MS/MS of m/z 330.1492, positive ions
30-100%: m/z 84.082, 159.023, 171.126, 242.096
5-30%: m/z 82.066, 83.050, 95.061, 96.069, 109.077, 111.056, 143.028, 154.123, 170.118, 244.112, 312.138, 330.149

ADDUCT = [M+H]+
CANDIDATE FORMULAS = C14H23N3O4S (+3.0 ppm), C11H22ClF2N5O2 (-3.3 ppm), C14H24ClN5S (-6.6 ppm), C20H18F3N (+8.5 ppm), C10H25FN5O2PS (-9.5 ppm); 48 CHNOPSFCl formulas within 10 ppm
FORMULA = C14H23N3O4S
SMILES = C1(C)(C)CN(S(=O)(=O)c2cnn(C)c2C)CC2(CCOC2)O1
INSTRUMENT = Bruker timsTOF Pro 2
COLLISION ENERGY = 20/40/60 eV combined
CCS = 177.6
